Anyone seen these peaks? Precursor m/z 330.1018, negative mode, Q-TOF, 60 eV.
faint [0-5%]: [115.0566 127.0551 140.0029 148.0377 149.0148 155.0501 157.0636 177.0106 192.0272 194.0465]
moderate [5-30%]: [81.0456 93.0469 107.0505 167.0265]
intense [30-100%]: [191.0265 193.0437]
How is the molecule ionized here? [M-H]-. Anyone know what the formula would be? C17H18ClN3O2. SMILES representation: Cc1[nH]cnc1CNC(=O)C1CC12CCOc1ccc(Cl)cc12.
